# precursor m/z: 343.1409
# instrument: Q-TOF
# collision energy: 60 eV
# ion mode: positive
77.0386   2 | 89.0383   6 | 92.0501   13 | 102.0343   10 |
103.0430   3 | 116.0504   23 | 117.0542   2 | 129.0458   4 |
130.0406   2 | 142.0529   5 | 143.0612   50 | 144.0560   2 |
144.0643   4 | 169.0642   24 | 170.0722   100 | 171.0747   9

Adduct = [M+H]+
Fragments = 170.0722 C10H8N3+, 143.0612 C9H7N2+, 142.0529 C9H6N2+, 129.0458 C8H5N2+, 116.0504 C8H6N+, 102.0343 C7H4N+, 92.0501 C6H6N+, 89.0383 C7H5+
Formula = C17H18N4O4
Groups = carboxylic acid; amide; methoxy; aniline nitrogen; benzene ring; pyrrolidine
Smiles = COC1(C(=O)O)CCN(C(=O)c2cccc(Nc3cnccn3)c2)C1
